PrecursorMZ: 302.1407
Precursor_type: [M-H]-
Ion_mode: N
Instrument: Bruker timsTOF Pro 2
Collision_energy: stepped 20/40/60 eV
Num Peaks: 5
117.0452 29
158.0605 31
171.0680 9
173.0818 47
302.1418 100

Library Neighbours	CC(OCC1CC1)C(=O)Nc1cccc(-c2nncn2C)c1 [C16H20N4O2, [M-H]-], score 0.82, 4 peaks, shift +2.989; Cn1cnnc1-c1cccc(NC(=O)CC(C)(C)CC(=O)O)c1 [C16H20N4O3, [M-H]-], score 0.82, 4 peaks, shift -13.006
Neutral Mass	303.1484
Candidate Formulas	C18H17N5 (-1.4 ppm), C8H23FN5O4P (+2.7 ppm), C12H22ClN5O2 (+5.9 ppm); 23 CHNOPSFCl formulas within 10 ppm
Formula	C18H17N5
Fragments	173.0818 C9H9N4-; 171.0680 C9H7N4-; 158.0605 C8H6N4-
Groups	aniline nitrogen, benzene ring, indole
Name	N-[(1H-indol-7-yl)methyl]-3-(4-methyl-4H-1,2,4-triazol-3-yl)aniline
Smiles	Cn1cnnc1-c1cccc(NCc2cccc3cc[nH]c23)c1
